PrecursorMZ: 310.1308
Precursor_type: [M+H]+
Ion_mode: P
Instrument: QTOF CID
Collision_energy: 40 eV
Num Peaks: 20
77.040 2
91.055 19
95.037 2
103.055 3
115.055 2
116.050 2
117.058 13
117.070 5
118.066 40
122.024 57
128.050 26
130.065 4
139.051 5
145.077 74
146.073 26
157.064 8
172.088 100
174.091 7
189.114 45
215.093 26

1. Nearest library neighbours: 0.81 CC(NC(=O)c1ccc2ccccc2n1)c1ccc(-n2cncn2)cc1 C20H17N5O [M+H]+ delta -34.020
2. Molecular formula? C16H15N5O2
3. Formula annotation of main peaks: 189.114 C10H13N4+; 172.088 C10H10N3+; 146.073 C8H8N3+; 122.024 C6H4NO2+; 118.066 C8H8N+
4. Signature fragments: 91.055 = benzyl/tropylium
5. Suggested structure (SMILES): CC(NC(=O)c1cnccc1O)c1ccc(-n2cncn2)cc1
